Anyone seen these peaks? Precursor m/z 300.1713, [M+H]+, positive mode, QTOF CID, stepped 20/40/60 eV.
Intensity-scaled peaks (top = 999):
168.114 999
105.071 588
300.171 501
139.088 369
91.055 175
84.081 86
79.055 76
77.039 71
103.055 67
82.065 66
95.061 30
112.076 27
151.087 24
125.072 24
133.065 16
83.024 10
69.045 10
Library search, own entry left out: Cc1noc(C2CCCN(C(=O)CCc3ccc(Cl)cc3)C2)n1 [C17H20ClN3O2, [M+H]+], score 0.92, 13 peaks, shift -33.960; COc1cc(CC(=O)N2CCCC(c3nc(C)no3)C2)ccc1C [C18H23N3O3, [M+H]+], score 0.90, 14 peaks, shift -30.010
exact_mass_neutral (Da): 299.1634
Neutral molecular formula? C17H21N3O2
Q: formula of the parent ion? C17H22N3O2+
What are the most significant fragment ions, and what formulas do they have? 168.114 C8H14N3O+; 139.088 C7H11N2O+; 105.071 C8H9+; 103.055 C8H7+; 91.055 C7H7+; 84.081 C5H10N+; 79.055 C6H7+; 77.039 C6H5+
Any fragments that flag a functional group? 91.055 = benzyl/tropylium, 84.081 = tetrahydropyridinium (piperidine type), 77.039 = phenyl
Proposed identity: 1-[3-(3-methyl-1,2,4-oxadiazol-5-yl)piperidin-1-yl]-3-phenylpropan-1-one
2D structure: Cc1noc(C2CCCN(C(=O)CCc3ccccc3)C2)n1
